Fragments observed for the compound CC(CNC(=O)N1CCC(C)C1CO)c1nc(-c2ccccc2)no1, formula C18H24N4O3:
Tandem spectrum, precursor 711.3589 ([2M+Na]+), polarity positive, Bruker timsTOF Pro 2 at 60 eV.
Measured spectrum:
138.090; 73.6 <C6H13NNaO+>
163.085; 5.3 <C7H12N2NaO+>
249.122; 22.6
252.075; 12.8 <C12H11N3NaO2+>
367.175; 100.0 <C18H24N4NaO3+>
